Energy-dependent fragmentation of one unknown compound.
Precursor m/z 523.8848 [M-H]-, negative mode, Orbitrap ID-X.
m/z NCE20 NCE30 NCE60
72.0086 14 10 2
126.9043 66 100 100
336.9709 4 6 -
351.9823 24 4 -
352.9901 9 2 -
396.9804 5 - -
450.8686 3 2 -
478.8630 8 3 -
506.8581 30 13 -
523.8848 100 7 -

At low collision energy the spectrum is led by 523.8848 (C15H12I2NO4-); at high energy, 126.9043 (I-) takes over.
Formula: C15H13I2NO4
Smiles: NC(Cc1ccc(Oc2ccc(O)c(I)c2)c(I)c1)C(=O)O
Name: 3,3'-Diiodo-L-thyronine
Main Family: Hominidae
